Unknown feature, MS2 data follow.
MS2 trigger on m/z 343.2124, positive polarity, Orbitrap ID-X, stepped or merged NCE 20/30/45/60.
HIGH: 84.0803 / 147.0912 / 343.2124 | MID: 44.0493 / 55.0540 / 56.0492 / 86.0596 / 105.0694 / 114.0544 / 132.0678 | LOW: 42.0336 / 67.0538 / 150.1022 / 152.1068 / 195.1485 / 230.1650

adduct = [M+H]+
formula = C19H26N4O2
smiles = CCc1nc2ccccc2n1C1CCN(C(=O)C(C)NC(C)=O)CC1
